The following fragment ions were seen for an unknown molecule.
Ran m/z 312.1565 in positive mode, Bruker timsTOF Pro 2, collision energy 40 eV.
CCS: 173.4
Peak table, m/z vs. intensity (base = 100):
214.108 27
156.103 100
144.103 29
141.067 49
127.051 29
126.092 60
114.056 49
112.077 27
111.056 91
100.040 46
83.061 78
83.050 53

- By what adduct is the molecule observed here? [M+H]+
- Monoisotopic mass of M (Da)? 311.1481
- Formula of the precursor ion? C14H22N3O5+
- Annotated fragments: 156.103 C8H14NO2+, 111.056 C5H7N2O+, 83.061 C4H7N2+
- Composition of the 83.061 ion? C4H7N2+
- Which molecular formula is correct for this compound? C14H21N3O5
- Putative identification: rac-1-[(4aR,8aR)-octahydropyrano[3,4-b][1,4]oxazin-1-yl]-2-[(3-ethyl-1,2,4-oxadiazol-5-yl)methoxy]ethan-1-one
- Give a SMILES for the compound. O(CC(=O)N1CCOC2COCCC21)Cc1nc(CC)no1
